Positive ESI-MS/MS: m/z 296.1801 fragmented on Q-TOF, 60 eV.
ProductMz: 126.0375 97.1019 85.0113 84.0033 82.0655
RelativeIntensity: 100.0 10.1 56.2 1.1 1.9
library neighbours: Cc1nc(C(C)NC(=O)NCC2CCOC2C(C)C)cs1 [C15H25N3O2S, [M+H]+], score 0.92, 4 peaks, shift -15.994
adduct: [M+H]+
neutral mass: 295.1718
formula: C15H25N3OS
fragments: 126.0375 C6H8NS+; 97.1019 C7H13+
rdbe: 5
smiles: Cc1nc(C(C)NC(=O)N(C)C2CCC(C)CC2)cs1
